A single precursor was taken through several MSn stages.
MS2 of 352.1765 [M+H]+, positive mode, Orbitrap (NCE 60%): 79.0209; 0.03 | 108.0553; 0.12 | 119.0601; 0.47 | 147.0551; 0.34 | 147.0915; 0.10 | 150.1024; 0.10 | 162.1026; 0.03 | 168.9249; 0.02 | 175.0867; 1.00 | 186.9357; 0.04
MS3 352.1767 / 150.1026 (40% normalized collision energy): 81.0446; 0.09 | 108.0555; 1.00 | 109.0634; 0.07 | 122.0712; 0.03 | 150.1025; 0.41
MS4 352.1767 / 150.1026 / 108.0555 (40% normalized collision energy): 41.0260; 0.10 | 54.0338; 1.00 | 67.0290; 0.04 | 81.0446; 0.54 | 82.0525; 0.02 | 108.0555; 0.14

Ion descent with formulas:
C19H22N5O2+, minus C11H10N2O2 gives C8H12N3+, minus C3H6 gives C5H6N3+
Formula: C19H21N5O2
Smiles: CCn1c(=O)n(CC(=O)Nc2cnc(CC3CC3)nc2)c2ccccc21
